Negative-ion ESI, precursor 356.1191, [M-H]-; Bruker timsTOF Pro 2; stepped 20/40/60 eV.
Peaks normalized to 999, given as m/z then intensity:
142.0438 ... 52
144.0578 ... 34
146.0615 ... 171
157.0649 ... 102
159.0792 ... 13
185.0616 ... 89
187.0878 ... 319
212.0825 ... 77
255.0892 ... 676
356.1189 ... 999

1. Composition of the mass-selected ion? C17H18N5O2S-
2. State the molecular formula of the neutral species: C17H19N5O2S
3. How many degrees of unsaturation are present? 11
4. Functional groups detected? amide, phenol, benzene ring, pyrazole
5. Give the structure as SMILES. Cc1ccc(-c2cc(C(=O)Nc3nnc(C(C)C)s3)[nH]n2)c(O)c1C
